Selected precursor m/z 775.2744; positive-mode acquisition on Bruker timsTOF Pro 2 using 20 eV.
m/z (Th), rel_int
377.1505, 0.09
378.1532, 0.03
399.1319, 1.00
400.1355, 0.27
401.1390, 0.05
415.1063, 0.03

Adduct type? [2M+Na]+
Write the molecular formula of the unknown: C22H20N2O4
Which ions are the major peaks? 399.1319 C22H20N2NaO4+
